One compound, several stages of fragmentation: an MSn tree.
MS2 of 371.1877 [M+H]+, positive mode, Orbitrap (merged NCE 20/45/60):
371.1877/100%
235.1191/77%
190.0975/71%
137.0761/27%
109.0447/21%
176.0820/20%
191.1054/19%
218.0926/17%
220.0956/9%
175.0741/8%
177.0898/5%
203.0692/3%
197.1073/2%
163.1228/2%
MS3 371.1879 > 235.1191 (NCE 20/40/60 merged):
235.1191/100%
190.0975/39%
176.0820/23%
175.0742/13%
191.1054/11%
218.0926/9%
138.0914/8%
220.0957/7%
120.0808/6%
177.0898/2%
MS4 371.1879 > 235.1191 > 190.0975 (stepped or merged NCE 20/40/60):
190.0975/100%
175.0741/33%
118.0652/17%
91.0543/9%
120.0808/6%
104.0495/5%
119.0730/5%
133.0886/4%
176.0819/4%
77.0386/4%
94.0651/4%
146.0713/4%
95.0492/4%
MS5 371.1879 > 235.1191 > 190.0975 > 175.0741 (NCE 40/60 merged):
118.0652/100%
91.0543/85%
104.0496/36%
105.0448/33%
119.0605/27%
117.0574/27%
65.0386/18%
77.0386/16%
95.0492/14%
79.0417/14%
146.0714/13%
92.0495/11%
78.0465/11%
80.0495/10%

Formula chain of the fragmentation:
C20H24FN4O2+ -(C9H9F)-> C11H15N4O2+ -(CH3NO)-> C10H12N3O+ -(CH3)-> C9H9N3O+
Identify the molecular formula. C20H23FN4O2
Structure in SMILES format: Cc1nc2c(c(C)c1CC(=O)NC(C)(C)c1ccc(F)cc1)c(=O)[nH]n2C
